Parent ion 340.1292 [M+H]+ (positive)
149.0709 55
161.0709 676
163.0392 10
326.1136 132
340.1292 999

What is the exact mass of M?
339.1219
Molecular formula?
C18H17N3O4
Major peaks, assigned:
326.1136 C17H16N3O4+; 161.0709 C9H9N2O+; 149.0709 C8H9N2O+
Groups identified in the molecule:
ester; amide; methoxy; benzene ring; furan; pyrazole
Predicted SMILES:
COC(=O)c1ccc(C(=O)NCc2ccc(-c3ccnn3C)o2)cc1
Instrument:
Orbitrap ID-X
Collision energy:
NCE 20%
